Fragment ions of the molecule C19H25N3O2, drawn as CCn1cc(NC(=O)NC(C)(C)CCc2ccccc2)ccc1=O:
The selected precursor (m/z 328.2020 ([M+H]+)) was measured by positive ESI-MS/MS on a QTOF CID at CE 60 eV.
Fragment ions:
productMz: [76.0183,91.0293,93.0450,110.0480,111.0557,119.0246,137.0353,165.0668]
height: [4,12,24,3,13,100,83,13]
annotation: ["C5H2N+","C5H3N2+","C5H5N2+","C5H6N2O+","C5H7N2O+","C6H3N2O+","C6H5N2O2+","C8H9N2O2+"]
